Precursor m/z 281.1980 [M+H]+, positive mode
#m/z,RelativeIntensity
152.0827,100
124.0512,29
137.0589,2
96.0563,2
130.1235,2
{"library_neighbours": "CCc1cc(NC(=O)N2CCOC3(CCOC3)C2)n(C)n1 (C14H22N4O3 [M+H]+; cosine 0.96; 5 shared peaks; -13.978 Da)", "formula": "C14H24N4O2", "rdbe": "5", "smiles": "CCc1cc(NC(=O)N2CCOC(C)(CC)C2)n(C)n1", "name": "2-ethyl-N-(3-ethyl-1-methyl-1H-pyrazol-5-yl)-2-methylmorpholine-4-carboxamide", "instrument": "Bruker timsTOF Pro 2", "collision_energy": "40 eV", "ccs": "173.1"}
